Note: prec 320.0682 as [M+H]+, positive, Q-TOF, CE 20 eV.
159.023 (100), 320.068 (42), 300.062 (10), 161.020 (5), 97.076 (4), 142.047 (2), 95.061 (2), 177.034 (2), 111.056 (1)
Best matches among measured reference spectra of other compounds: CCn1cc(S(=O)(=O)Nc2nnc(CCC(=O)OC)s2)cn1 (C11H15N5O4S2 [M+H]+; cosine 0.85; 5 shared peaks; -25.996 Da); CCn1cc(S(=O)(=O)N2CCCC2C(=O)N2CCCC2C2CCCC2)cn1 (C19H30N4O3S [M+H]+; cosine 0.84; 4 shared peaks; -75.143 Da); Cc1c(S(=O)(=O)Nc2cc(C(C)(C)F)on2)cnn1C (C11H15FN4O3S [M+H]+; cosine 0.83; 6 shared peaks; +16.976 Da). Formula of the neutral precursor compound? C12H12F3N3O2S. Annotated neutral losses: FH (hydrogen fluoride) to 300.062. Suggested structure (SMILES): Cc1nc(S(=O)(=O)Nc2ccc(C(F)(F)F)cc2)cn1C.
